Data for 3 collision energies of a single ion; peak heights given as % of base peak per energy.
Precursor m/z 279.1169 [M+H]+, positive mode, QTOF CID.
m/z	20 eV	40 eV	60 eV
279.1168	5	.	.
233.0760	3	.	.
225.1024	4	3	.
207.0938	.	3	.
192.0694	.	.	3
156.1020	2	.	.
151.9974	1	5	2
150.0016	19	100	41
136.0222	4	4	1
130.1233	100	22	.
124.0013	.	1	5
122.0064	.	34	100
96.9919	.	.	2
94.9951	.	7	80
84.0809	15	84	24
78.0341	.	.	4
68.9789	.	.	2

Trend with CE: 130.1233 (C7H16NO+) dominant early, 122.0064 (C6H4NS+) dominant late.
FORMULA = C14H18N2O2S
SMILES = CCOC1CCN(C(=O)c2cc3sccc3[nH]2)CC1
